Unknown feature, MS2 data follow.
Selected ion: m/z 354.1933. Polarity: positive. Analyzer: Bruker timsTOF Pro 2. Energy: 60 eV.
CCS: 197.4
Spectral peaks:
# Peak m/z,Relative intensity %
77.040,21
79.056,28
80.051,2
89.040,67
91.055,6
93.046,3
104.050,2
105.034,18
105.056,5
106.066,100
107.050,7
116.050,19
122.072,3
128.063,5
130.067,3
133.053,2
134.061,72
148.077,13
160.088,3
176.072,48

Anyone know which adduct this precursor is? [M+H]+. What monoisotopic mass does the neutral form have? 353.1852. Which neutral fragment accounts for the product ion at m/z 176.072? C9H14N4. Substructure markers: 105.034 = benzoyl, 91.055 = benzyl/tropylium, 77.040 = phenyl. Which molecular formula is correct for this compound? C19H23N5O2. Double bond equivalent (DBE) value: 11. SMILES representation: CC(=O)NCc1ccc(C(=O)NCc2nnc(C3CC3)n2C2CC2)cc1.
